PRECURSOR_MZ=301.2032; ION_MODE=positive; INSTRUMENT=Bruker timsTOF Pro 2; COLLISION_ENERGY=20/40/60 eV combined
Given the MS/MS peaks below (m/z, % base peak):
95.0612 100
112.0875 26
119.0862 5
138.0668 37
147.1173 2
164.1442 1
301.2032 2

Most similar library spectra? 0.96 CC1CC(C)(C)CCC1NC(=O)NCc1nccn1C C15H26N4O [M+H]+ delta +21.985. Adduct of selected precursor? [M+H]+. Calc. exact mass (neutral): 300.1950. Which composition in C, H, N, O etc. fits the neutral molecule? C17H24N4O. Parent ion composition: C17H25N4O+. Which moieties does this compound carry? urea; benzene ring; imidazole. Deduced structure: n1ccn(C)c1CNC(=O)NC(C)Cc1cc(C)cc(C)c1.
